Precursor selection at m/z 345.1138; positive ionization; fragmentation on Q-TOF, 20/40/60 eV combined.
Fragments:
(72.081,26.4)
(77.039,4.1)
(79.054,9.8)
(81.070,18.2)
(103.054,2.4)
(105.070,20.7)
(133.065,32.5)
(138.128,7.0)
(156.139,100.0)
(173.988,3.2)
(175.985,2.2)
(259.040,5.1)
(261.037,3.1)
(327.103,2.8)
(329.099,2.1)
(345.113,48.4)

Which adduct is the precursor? [M+H]+
Give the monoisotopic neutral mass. 344.1058
Ion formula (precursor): C16H23Cl2N2O2+
Label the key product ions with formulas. 156.139 C9H18NO+, 81.070 C6H9+, 72.081 C4H10N+
m/z 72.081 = C4H10N+
Neutral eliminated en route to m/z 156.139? C7H5Cl2NO
Marker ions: 77.039 = phenyl
Molecular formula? C16H22Cl2N2O2
Equivalents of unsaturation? 6
Groups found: amide, alcohol, tertiary amine, benzene ring, aryl chloride
Name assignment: N-(2,5-dichlorophenyl)-2-{[(2-hydroxycyclopentyl)methyl](methyl)amino}propanamide
Annotated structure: C1CC(O)C(CN(C)C(C)C(=O)Nc2cc(Cl)ccc2Cl)C1
